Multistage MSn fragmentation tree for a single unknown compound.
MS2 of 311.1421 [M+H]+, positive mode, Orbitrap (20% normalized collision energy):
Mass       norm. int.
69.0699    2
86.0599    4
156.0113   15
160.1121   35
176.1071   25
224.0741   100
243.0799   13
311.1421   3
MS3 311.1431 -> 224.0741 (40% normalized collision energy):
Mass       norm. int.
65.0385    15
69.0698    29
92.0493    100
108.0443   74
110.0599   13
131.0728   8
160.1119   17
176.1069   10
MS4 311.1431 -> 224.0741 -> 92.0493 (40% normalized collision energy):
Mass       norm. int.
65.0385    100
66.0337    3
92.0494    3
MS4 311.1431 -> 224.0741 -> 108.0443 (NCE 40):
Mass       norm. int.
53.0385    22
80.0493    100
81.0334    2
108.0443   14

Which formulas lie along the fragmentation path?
C15H23N2O3S+ -(C4H9NO)-> C11H14NO2S+ -(C5H8O2S)-> C6H6N+
1. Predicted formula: C15H22N2O3S
2. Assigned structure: O=S(=O)(c1ccc(NC2CCCC2)cc1)N1CCOCC1
